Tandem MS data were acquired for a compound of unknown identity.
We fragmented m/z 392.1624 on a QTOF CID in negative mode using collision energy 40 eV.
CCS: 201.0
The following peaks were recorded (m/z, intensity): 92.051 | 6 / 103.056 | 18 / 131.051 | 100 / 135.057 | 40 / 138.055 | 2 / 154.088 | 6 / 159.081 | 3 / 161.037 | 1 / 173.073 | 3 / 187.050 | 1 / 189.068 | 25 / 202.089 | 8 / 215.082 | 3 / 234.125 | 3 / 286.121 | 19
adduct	[M-H]-
formula	C22H23N3O4
smiles	c1(NC(=O)CCN(CC)C(=O)C2=Cc3ccccc3OC2)ccc(C(N)=O)cc1
